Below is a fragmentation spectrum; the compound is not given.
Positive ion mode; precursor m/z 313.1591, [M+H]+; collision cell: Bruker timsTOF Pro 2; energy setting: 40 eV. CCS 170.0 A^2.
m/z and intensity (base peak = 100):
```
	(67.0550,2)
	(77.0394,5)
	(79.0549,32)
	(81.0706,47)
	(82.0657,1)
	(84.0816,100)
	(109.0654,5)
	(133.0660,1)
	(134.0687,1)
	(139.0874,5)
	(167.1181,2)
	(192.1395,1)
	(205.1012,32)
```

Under [M+H]+, neutral M equals 313.1591 - 1.0073 = 312.1518 Da.
formula_candidates=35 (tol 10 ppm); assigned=C15H24N2O3S; error=+3.4 ppm; rdbe=5
Product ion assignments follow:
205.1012 C8H17N2O2S+, loss of C7H8O
139.0874 C7H11N2O+, loss of C8H14O2S
109.0654 C7H9O+, loss of C8H16N2O2S
84.0816 C5H10N+, loss of C10H15NO3S; tetrahydropyridinium (piperidine type)
81.0706 C6H9+, loss of C9H16N2O3S
79.0549 C6H7+, loss of C9H18N2O3S
77.0394 C6H5+, loss of C9H20N2O3S
This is 2-(1-{[1,1'-bi(cyclopropane)]-2-carbonyl}piperidin-3-yl)-1lambda6,2-thiazolidine-1,1-dione (C15H24N2O3S): O=C(C1CC1C1CC1)N1CCCC(N2CCCS2(=O)=O)C1
The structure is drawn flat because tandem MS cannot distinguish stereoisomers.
